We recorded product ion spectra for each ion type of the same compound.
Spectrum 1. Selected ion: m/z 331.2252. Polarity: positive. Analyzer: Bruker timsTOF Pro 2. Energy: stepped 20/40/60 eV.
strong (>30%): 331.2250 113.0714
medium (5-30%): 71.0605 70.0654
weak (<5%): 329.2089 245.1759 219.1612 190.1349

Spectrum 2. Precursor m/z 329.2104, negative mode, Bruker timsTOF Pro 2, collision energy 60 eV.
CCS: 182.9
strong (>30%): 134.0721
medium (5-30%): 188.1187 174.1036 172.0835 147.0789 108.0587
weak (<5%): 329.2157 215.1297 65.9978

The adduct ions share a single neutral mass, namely 330.2179 from 331.2252 as [M+H]+; 330.2177 from 329.2104 as [M-H]-.
- Suggest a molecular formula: C17H26N6O
- What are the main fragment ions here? from the [M+H]+ precursor, 219.1612 C12H19N4+; 190.1349 C11H16N3+; 113.0714 C5H9N2O+; 71.0605 C3H7N2+; 70.0654 C4H8N+
- Suggested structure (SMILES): O=C1NCCN1CCN1CC(c2nc(C3CC3)n[nH]2)C(C2CC2)C1
- Identity: 1-{2-[(3R,4R)-3-cyclopropyl-4-(3-cyclopropyl-1H-1,2,4-triazol-5-yl)pyrrolidin-1-yl]ethyl}imidazolidin-2-one
